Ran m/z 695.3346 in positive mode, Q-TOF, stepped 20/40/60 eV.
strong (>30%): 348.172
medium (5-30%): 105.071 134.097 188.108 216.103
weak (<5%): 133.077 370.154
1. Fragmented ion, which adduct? [2M+H]+
2. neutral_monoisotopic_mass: 347.1634
3. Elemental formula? C21H21N3O2
4. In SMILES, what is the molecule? c1(-c2noc(C3CC(=O)N(CCc4ccccc4)C3)n2)ccc(C)cc1
